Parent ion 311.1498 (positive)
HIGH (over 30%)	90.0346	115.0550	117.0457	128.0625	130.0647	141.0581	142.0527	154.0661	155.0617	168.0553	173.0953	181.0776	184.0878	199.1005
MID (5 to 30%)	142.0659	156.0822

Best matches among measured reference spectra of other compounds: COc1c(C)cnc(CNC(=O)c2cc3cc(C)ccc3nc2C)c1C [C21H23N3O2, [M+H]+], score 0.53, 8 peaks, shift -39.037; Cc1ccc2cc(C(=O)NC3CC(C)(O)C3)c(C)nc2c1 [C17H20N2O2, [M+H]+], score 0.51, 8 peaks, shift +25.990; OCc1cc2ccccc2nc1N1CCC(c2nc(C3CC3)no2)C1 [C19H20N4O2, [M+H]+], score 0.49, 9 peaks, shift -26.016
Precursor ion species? [M+H]+
Composition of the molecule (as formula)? C17H18N4O2
What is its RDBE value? 11
SMILES: OCc1ccc(CNc2cccc(-c3nc(C4CC4)n[nH]3)c2)o1
Substance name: [5-({[3-(3-cyclopropyl-1H-1,2,4-triazol-5-yl)phenyl]amino}methyl)furan-2-yl]methanol
MS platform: Bruker timsTOF Pro 2
Collision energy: 60 eV
Collision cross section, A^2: 172.9
